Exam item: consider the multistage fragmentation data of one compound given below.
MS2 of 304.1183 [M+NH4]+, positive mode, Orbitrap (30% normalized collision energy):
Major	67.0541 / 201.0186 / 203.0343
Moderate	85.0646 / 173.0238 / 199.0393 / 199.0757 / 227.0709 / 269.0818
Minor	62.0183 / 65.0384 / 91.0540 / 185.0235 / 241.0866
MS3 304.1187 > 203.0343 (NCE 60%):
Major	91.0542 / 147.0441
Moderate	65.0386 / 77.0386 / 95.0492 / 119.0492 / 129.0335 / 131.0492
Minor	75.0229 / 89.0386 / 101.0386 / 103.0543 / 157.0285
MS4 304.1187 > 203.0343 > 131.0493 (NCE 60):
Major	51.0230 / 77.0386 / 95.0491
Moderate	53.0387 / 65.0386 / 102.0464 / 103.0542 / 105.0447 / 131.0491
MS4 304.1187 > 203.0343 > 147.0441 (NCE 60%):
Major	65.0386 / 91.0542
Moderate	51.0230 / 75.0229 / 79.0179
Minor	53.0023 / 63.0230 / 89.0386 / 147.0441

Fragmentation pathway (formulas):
C16H18NO5+ -(C5H11NO)-> C11H7O4+ -(C2O2)-> C9H7O2+
Formula: C16H14O5
Q: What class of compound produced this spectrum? Furanocoumarins
Classification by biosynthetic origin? Shikimates and Phenylpropanoids / Coumarins
Record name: Heraclenin
Proposed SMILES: CC1(C)OC1COc1c2occc2cc2ccc(=O)oc12
